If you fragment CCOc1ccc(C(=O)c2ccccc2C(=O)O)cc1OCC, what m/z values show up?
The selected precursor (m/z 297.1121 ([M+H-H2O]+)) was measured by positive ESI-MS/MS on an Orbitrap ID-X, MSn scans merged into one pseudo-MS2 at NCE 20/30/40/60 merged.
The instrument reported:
w 0-5%	105.033 [C7H5O+]
m 5-30%	128.062	129.070	139.054	157.065	167.049	185.060	195.044 [C13H7O2+]	213.055 [C13H9O3+]
s 30-100%	241.050 [C14H9O4+]	269.081 [C16H13O4+]	297.112 [C18H17O4+]
